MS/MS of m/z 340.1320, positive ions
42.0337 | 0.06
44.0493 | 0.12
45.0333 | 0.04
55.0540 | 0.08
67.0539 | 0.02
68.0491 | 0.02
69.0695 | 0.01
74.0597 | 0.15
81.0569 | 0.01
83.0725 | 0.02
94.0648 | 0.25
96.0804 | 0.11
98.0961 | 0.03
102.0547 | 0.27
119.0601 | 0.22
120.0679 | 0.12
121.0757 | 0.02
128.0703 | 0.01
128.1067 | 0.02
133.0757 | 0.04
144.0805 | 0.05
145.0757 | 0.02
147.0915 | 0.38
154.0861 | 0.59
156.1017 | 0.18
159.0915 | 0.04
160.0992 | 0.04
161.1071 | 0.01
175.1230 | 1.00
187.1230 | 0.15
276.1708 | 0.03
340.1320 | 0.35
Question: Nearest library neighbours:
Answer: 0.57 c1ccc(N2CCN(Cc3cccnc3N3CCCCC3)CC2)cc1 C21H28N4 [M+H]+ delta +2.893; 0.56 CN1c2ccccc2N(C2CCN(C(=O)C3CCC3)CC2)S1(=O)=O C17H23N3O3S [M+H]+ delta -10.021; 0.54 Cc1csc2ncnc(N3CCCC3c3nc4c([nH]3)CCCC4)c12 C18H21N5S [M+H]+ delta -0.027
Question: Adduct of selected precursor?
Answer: [M+H]+
Question: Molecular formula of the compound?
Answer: C15H21N3O4S
Question: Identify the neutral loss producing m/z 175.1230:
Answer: C4H7NO4S
Question: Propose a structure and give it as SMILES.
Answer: CN1c2ccccc2N(C2CCN(CC(=O)OC)CC2)S1(=O)=O
Question: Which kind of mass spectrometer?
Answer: Orbitrap ID-X
Question: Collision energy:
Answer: stepped or merged NCE 20/30/60
